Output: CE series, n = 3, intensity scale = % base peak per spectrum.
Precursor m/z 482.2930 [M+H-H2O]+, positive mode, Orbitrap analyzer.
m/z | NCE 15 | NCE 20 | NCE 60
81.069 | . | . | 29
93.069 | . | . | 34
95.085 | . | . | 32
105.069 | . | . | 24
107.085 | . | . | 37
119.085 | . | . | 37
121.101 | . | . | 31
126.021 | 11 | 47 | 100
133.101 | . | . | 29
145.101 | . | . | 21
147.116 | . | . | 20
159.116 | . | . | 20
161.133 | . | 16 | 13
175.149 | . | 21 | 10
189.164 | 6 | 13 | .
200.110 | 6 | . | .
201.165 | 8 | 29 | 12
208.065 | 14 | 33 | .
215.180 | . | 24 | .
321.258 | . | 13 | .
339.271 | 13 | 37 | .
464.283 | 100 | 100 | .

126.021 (C2H8NO3S+) becomes the base peak at high energy, while 464.283 (C26H42NO4S+) holds that role at low energy.
fragments	464.283 C26H42NO4S+, 321.258 C24H33+, 215.180 C16H23+, 208.065 C7H14NO4S+, 201.165 C15H21+, 189.164 C14H21+, 175.149 C13H19+, 161.133 C12H17+
formula	C26H45NO6S
np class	Terpenoids; Steroids
smiles	CC(CCC(=O)NCCS(=O)(=O)O)C1CCC2C3C(O)CC4CC(O)CCC4(C)C3CCC12C
main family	Hominidae
